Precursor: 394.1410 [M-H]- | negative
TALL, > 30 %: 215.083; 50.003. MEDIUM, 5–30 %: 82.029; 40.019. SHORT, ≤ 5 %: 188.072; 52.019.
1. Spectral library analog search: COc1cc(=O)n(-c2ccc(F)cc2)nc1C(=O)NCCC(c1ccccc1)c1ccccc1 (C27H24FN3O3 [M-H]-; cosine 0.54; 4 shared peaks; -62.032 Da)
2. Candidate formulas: C21H21N3O5 (+0.4 ppm), C14H21N9O3S (-1.3 ppm), C16H21F4N3O4 (+3.7 ppm), C14H18FN9O4 (+4.3 ppm), C12H26ClF3N5O2P (+4.6 ppm); 63 CHNOPSFCl formulas within 5 ppm
3. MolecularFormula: C21H21N3O5
4. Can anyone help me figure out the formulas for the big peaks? 215.083 C12H11N2O2-
5. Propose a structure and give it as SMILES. COc1cc(NC(=O)c2nn(-c3ccc(C)cc3)c(=O)cc2OC)cc(OC)c1
6. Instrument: Orbitrap ID-X
7. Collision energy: NCE 30
